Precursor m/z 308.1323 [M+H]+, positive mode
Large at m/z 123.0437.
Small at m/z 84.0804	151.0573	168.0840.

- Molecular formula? C16H21NO3S
- Suggested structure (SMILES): Cc1cc(C(=O)NCCC(CCO)c2cccs2)c(C)o1
- MS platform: Orbitrap ID-X
- CE: NCE 30%
